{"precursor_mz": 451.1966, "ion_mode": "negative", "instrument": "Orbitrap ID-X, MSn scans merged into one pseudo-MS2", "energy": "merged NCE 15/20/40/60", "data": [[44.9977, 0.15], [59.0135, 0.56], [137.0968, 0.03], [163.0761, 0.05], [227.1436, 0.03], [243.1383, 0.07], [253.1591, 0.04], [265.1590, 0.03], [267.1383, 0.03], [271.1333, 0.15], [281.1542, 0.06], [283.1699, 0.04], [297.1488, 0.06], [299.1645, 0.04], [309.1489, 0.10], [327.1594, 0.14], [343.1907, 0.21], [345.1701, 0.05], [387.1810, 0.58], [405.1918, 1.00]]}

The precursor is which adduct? [M+HCOO]-
Molecular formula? C22H30O7
Structure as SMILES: C1CC2C(=C)C(=O)C3(C2O)C1C12COC3(O)C(O)C1C(C)(C)CCC2OC(C)=O
Identified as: Lasiokaurin
Source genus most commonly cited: Isodon
